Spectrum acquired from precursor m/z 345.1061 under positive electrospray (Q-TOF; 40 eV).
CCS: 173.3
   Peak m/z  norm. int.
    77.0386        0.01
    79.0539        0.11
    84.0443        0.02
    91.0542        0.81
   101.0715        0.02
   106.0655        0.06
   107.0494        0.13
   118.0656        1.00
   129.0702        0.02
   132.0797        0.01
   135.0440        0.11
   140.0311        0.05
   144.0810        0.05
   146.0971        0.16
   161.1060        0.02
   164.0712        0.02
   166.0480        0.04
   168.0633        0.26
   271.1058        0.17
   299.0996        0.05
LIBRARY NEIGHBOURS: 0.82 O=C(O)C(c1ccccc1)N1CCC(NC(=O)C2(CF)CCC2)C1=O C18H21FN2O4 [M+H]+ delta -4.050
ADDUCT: [M+H]+
CANDIDATE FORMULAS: C15H15F3N2O4 (+1.3 ppm), C20H21ClOS (-3.9 ppm), C9H16F3N6O3P (+4.3 ppm), C8H12F4N8O3 (+5.7 ppm), C14H17FN2O7 (-9.2 ppm); 93 CHNOPSFCl formulas within 10 ppm
FORMULA: C15H15F3N2O4
SMILES: O=C(CC(F)(F)F)NC1CCN(C(C(=O)O)c2ccccc2)C1=O
